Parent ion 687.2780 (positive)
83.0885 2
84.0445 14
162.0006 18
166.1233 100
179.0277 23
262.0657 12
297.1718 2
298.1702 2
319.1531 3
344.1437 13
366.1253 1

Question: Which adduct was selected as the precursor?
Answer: [2M+H]+
Question: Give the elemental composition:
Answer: C18H21N3O2S
Question: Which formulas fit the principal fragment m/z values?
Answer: 179.0277 C8H7N2OS+, 166.1233 C10H16NO+, 162.0006 C8H4NOS+, 84.0445 C4H6NO+
Question: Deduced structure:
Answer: O=C(NC1CC(=O)N(C2CCCCC2)C1)c1cnc2ccsc2c1
Question: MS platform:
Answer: Bruker timsTOF Pro 2
Question: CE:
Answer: 60 eV
Question: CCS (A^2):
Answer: 259.4
